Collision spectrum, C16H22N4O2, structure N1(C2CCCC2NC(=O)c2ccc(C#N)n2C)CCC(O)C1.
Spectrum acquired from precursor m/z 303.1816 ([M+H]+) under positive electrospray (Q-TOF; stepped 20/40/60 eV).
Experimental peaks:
> 30 % at m/z 133.040,216.114,303.182.
5–30 % at m/z 67.054,78.034,88.076,105.045,107.061,150.067.
≤ 5 % at m/z 64.018,154.123.
CCS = 177.2
